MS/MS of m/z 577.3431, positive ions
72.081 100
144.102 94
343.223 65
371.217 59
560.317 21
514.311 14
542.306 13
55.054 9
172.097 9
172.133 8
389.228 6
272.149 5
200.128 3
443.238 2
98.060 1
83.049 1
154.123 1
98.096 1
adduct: [M+NH4]+
neutral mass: 559.3105
formula: C26H45N3O10
groups: carboxylic acid, ester, amide, alcohol
smiles: CC(O)C(=O)NC(C(=O)OC(C(=O)NC(C(=O)OC(C)C(=O)NC(C(=O)O)C(C)C)C(C)C)C(C)C)C(C)C
instrument: Orbitrap ID-X, MSn scans merged into one pseudo-MS2
collision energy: merged NCE 15/20/40/60
